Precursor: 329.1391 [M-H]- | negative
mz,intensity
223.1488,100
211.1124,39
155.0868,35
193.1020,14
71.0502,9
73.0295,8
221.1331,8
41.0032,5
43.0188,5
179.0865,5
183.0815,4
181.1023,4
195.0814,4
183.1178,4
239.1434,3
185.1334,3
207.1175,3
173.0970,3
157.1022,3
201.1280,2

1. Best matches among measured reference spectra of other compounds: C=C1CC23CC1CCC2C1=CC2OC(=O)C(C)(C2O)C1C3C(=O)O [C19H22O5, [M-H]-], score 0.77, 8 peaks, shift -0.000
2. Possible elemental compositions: C19H22O5 (-1.1 ppm), C14H22F4O4 (+2.9 ppm), C10H16F2N10O (-3.9 ppm), C8H24ClN8O2P (+4.7 ppm); 26 CHNOPSFCl formulas within 5 ppm
3. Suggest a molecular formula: C19H22O5
4. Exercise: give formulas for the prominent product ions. 223.1488 C17H19-; 211.1124 C15H15O-; 155.0868 C12H11-
5. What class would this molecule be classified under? Prenol lipids / Diterpenoids
6. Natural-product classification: Terpenoids; Diterpenoids
7. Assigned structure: C=C1CC23CC1CCC2C12C=CC(O)C(C)(C(=O)O1)C2C3C(=O)O
8. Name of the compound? Gibberellin A7
9. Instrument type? Orbitrap ID-X
10. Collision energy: NCE 60
